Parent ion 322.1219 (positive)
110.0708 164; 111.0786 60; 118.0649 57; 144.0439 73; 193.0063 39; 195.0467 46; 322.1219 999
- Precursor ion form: [M+H]+
- Which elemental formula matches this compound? C15H19N3O3S
- What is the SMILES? Cc1n[nH]c(C)c1NS(=O)(=O)c1ccc2c(c1)CC(C)(C)O2
- Any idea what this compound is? N-(3,5-dimethyl-1H-pyrazol-4-yl)-2,2-dimethyl-2,3-dihydro-1-benzofuran-5-sulfonamide
- Which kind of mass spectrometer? Orbitrap ID-X
- CE: 20% (normalized)
